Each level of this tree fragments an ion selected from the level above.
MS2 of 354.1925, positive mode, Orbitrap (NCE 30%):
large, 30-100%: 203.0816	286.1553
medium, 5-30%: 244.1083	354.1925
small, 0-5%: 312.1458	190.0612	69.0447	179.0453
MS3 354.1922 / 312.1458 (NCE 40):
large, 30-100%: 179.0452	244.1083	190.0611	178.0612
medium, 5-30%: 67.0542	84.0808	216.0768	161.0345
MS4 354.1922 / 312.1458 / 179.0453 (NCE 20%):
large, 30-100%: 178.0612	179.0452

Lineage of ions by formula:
C19H24N5O2+, minus C3H6 gives C16H18N5O2+
adduct: [M+H]+
formula: C19H23N5O2
smiles: Cc1cc(C(=O)N2CCCC(n3ccnc3)C2)c2c(C(C)C)noc2n1
